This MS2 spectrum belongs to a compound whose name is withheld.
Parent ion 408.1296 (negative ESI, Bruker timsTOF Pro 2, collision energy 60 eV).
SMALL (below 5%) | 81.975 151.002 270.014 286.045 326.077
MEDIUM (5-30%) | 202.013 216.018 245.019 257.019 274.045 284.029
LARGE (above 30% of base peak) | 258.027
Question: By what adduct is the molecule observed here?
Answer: [M-H]-
Question: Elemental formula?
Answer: C21H20FN5OS
Question: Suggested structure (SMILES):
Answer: C1CCC(c2ncc[nH]2)CN1Cc1nc2cc(-c3ccc(F)cc3)sc2c(=O)[nH]1
Question: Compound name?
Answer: 6-(4-fluorophenyl)-2-{[3-(1H-imidazol-2-yl)piperidin-1-yl]methyl}-3H,4H-thieno[3,2-d]pyrimidin-4-one
